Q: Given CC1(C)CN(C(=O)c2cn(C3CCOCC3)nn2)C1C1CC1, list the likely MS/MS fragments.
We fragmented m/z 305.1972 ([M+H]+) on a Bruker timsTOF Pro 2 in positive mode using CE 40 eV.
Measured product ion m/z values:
- Small (<5%): 97.041, 94.066 [C6H8N+]
- Medium (5-30%): 85.066 [C5H9O+], 96.020 [C3H2N3O+], 125.047 [C4H5N4O+], 150.068 [C7H8N3O+], 112.076 [C6H10NO+], 209.105 [C9H13N4O2+], 198.088
- Large (>30%): 180.077 [C8H10N3O2+]
CCS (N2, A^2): 178.0
